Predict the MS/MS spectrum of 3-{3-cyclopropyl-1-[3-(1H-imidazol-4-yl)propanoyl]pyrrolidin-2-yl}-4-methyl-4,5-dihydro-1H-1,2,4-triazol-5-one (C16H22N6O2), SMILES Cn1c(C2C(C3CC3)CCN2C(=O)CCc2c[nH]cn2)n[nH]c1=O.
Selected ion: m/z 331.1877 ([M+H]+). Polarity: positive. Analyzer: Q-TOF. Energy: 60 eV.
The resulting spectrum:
68.051:2[C4H6N+] 81.045:100[C4H5N2+] 95.061:53[C5H7N2+] 100.051:3[C3H6N3O+] 110.097:8[C7H12N+] 123.056:17[C6H7N2O+]
